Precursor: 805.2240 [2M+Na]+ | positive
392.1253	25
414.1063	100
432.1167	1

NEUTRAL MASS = 391.1168
FORMULA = C21H17N3O5
RDBE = 15
INSTRUMENT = Bruker timsTOF Pro 2
COLLISION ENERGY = 20 eV
CCS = 291.4
